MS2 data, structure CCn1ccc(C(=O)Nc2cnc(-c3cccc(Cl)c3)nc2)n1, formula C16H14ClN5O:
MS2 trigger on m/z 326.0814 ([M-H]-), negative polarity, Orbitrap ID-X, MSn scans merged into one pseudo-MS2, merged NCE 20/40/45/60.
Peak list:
DOMINANT (>30%): 326.081 [C16H13ClN5O-]	230.013 [C11H5ClN3O-]	67.030 [C3H3N2-]
INTERMEDIATE (5-30%): 298.050 [C14H9ClN5O-]	115.030	95.061 [C5H7N2-]	95.025 [C4H3N2O-]	41.998 [CNO-]
